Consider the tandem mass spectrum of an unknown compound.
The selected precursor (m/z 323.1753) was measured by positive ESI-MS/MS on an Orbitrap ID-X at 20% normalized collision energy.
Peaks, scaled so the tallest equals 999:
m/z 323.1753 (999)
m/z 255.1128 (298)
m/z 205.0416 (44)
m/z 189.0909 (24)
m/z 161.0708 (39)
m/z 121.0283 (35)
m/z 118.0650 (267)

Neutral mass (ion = [M+H]+): 323.1753 - 1.0073 = 322.1680 Da.
The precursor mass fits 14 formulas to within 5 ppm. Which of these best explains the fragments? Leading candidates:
C20H22N2O2 -0.3 ppm, 94%
C11H24FN6O2P -0.7 ppm, 46%
C10H20F2N8O2 +0.9 ppm, 46%
C13H22N8S -2.5 ppm, 86%
C17H23FN2O3 -3.9 ppm, 52%
The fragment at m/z 161.0708 argues against C13H22N8S, since only C20H22N2O2 gives a fit, namely C9H9N2O+.
On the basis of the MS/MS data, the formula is C20H22N2O2 (-0.3 ppm; 11 rings and double bonds).
Fragment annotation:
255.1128 C15H15N2O2+, loss of C5H8
161.0708 C9H9N2O+, loss of C11H14O
121.0283 C7H5O2+, loss of C13H18N2
118.0650 C8H8N+, loss of C12H15NO2
Observed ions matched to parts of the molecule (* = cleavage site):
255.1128 *Oc1ccc(C(=O)NN=C(C)c2ccccc2)cc1
161.0708 *C(=O)NN=C(C)c1ccccc1
121.0283 *Oc1ccc(C(*)=O)cc1
118.0650 *N=C(C)c1ccccc1
Structure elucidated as C1CCCC1Oc1ccc(C(=O)NN=C(C)c2ccccc2)cc1; its formula is C20H22N2O2.
